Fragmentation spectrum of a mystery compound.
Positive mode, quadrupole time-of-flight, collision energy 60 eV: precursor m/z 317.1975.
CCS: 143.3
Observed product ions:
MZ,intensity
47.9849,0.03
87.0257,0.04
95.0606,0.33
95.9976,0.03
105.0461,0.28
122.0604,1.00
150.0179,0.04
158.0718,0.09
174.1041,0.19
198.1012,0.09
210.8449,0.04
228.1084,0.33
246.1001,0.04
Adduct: [M+H]+
Formula: C17H24N4O2
Smiles: c1(CN(C)C(=O)c2cc(C)n(C3CCOC3)c2C)nccn1C
